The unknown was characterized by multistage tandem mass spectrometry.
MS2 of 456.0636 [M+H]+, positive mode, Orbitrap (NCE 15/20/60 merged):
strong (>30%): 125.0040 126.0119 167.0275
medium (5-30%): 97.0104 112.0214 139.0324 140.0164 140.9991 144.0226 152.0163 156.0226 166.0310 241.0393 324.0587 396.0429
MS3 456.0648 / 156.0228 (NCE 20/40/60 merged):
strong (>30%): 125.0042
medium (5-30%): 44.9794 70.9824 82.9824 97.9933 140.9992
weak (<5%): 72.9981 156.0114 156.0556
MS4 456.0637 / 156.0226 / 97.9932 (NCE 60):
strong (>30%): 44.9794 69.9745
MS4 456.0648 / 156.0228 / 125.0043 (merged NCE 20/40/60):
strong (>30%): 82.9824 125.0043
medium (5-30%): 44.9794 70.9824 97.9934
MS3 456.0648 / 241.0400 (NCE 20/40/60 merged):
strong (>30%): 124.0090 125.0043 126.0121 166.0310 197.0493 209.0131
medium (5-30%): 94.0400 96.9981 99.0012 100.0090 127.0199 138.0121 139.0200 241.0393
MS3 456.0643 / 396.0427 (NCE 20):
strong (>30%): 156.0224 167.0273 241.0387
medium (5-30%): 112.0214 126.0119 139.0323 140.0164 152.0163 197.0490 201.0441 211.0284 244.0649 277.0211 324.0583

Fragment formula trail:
C16H18N5O7S2+, minus C11H12N2O6S gives C5H6N3OS+, minus C2H4NO gives C3H2N2S+
C16H18N5O7S2+, minus C11H12N2O6S gives C5H6N3OS+, minus CH3O gives C4H3N3S+
C16H18N5O7S2+, minus C2H4O2 gives C14H14N5O5S2+
formula	C16H17N5O7S2
class	Lactams / Beta lactams
np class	Amino acids and Peptides > β-lactams > Cephalosporins
smiles	CON=C(C(=O)NC1C(=O)N2C(C(=O)O)=C(COC(C)=O)CSC12)c1csc(N)n1
name	cefotaxime
reported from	Melodinus khasianus, Melodinus cochinchinensis
